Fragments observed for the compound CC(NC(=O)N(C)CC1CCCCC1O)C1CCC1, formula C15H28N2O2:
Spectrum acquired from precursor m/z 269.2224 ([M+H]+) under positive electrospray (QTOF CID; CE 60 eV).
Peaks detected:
strong (>30%): 67.055 [C5H7+] 95.086 [C7H11+]
medium (5-30%): 65.039 [C5H5+] 77.039 79.054 [C6H7+] 91.055 93.071 [C7H9+] 126.127 [C8H16N+]
